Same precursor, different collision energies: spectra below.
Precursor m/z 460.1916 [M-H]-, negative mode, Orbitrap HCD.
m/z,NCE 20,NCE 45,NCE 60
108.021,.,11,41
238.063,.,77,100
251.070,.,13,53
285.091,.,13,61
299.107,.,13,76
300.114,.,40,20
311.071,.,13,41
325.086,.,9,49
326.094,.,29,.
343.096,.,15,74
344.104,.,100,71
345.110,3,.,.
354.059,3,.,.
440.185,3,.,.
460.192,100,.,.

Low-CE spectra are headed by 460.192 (C28H27FNO4-); high-CE spectra are headed by 238.063 (C15H10O3-).
{"formula": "C28H28FNO4", "smiles": "CC1=C(c2cccc(O)c2)C(c2ccc(OCCN3CC(CF)C3)cc2)Oc2ccc(O)cc21"}
